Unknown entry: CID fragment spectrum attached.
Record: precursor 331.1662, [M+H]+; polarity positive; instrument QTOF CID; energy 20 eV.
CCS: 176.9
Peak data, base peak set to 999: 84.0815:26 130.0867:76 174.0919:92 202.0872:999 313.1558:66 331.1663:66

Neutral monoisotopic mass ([M+H]+): 331.1662 - 1.0073 = 330.1589 Da
The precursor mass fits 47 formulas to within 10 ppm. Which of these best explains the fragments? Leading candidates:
C11H22N8O2S +0.8 ppm, 100%
C9H24FN6O4P +2.6 ppm, 100%
C18H22N2O4 +2.9 ppm, 100%
Rather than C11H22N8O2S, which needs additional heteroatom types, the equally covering C18H22N2O4 is selected (+2.9 ppm, RDBE 9).
MS2 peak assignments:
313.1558 C18H21N2O3+, loss of water (H2O)
202.0872 C12H12NO2+, loss of C6H11NO2
174.0919 C11H12NO+, loss of C7H11NO3
130.0867 C6H12NO2+, loss of C12H11NO2
For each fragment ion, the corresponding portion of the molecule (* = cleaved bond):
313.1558 *C(=O)C1CCCCN1C(=O)CCC1Cc2ccccc2NC1=O
202.0872 *C(=O)CCC1Cc2ccccc2NC1=O
174.0919 *CCC1Cc2ccccc2NC1=O
130.0867 *N1CCCCC1C(=O)O
Solution: 1-[3-(2-oxo-1,2,3,4-tetrahydroquinolin-3-yl)propanoyl]piperidine-2-carboxylic acid (C18H22N2O4), SMILES O=C1Nc2ccccc2CC1CCC(=O)N1CCCCC1C(=O)O.
